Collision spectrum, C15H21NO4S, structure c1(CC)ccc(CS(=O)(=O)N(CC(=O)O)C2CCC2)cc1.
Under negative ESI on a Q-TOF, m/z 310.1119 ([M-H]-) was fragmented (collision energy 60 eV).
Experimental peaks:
128.072:90[C6H10NO2-] 117.035:5 100.040:59[C4H6NO2-] 79.959:10[O3S-] 63.963:100[O2S-]
CCS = 173.2
